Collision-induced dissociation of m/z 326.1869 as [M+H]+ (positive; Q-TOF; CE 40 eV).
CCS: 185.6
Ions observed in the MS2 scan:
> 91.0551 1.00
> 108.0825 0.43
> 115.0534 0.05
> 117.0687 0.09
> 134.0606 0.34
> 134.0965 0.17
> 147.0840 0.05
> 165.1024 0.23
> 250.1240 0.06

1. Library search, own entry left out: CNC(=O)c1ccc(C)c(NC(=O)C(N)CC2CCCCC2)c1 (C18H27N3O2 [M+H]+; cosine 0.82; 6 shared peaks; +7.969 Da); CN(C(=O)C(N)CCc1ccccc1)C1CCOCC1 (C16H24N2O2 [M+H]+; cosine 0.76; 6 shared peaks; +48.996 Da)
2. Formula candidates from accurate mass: C16H24FN3O3 (-1.7 ppm), C19H23N3O2 (+1.8 ppm), C9H21F2N9O2 (+3.1 ppm), C18H28ClNO2 (-3.8 ppm); 26 CHNOPSFCl formulas within 10 ppm
3. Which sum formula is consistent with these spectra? C19H23N3O2
4. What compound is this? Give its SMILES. CNC(=O)c1ccc(NC(=O)C(N)CCc2ccccc2)c(C)c1
5. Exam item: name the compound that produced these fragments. 4-[(2R)-2-amino-4-phenylbutanamido]-N,3-dimethylbenzamide
